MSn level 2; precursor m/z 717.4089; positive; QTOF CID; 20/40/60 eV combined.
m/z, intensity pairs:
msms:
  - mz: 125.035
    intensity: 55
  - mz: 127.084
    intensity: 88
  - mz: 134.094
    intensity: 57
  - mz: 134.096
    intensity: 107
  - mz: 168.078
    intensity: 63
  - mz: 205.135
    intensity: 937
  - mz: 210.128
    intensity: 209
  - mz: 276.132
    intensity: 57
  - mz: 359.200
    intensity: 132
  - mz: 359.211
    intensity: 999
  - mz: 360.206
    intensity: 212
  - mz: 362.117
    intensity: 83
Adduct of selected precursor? [2M+H]+. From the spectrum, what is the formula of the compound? C19H26N4O3. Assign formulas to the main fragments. 205.135 C12H17N2O+; 168.078 C7H10N3O2+; 134.096 C9H12N+. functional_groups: amide, tertiary amine, benzene ring. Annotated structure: Cc1cccc(NC(=O)CN(C)CC(=O)Nc2cc(C(C)C)no2)c1C.
